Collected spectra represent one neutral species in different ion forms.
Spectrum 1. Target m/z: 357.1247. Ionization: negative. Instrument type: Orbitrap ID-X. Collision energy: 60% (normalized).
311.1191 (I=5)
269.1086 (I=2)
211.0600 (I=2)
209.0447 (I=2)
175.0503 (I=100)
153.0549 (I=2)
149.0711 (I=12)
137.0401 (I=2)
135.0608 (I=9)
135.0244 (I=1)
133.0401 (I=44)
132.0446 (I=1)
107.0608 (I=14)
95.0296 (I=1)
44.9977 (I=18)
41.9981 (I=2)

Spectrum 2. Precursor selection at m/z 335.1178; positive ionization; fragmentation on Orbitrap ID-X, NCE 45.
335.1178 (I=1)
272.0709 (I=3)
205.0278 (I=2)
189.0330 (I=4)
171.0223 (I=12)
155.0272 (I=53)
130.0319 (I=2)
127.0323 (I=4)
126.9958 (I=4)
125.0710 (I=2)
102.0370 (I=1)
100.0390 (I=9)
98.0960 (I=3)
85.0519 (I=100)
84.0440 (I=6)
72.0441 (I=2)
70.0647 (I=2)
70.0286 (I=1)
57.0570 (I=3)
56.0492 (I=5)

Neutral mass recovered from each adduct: 312.1265 from 357.1247 as [M+HCOO]-, 312.1286 from 335.1178 as [M+Na]+.
formula: C18H17FN2O2
fragments: from the [M+HCOO]- precursor, 175.0503 C9H7N2O2-; 149.0711 C8H9N2O-; 135.0608 C9H8F-; 133.0401 C7H5N2O-; 107.0608 C6H7N2-
smiles: c1c(NC(C)=O)cccc1NC(=O)C1(c2ccc(F)cc2)CC1
